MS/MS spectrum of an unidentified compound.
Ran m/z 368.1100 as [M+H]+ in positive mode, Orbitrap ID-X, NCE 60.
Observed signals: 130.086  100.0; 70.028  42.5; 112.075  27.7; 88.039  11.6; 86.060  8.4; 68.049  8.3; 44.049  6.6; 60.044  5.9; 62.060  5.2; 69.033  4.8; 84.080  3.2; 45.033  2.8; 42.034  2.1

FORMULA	C16H21N3O3S2
SMILES	C1CCCc2c1sc1nc(SCCCC(=O)NCCO)[nH]c(=O)c21
